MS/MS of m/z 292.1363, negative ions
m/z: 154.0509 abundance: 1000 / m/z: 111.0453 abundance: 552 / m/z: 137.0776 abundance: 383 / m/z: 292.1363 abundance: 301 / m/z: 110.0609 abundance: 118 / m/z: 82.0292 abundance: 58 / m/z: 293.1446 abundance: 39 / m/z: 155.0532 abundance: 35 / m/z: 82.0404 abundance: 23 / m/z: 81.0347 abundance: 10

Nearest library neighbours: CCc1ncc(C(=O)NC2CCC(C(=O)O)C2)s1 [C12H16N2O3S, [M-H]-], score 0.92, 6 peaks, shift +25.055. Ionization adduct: [M-H]-. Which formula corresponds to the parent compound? C16H20FNO3. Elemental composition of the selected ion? C16H19FNO3-. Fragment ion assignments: 154.0509 C7H8NO3-, 137.0776 C9H10F-, 111.0453 C6H7O2-, 110.0609 C6H8NO-, 82.0292 C4H4NO-. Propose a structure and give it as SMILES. CC(C)(C(=O)NC1CCC(C(=O)O)C1)c1cccc(F)c1. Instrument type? Bruker timsTOF Pro 2. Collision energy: 40 eV. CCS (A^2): 169.9.
